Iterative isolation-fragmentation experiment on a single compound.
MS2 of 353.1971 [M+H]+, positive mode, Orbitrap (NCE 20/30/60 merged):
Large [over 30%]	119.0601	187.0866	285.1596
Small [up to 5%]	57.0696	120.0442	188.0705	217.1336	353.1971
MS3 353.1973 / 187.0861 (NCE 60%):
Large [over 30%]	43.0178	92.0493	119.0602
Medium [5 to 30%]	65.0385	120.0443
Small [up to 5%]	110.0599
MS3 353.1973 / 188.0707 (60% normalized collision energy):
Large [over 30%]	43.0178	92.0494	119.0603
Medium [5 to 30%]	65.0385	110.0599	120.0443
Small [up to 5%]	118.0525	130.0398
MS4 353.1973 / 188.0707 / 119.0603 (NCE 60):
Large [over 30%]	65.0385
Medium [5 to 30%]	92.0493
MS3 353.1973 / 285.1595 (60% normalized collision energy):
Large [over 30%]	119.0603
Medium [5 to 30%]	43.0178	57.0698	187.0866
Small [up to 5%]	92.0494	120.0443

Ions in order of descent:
C20H25N4O2+, minus C9H14N2O gives C11H11N2O+
C20H25N4O2+, minus C3H4N2 gives C17H21N2O2+
formula: C20H24N4O2
smiles: Cc1oc(-c2ccc(NC(=O)CC(C)(C)C)cc2)nc1Cn1cccn1
name: 3,3-DIMETHYL-N-(4-{5-METHYL-4-[(1H-PYRAZOL-1-YL)METHYL]-1,3-OXAZOL-2-YL}PHENYL)BUTANAMIDE
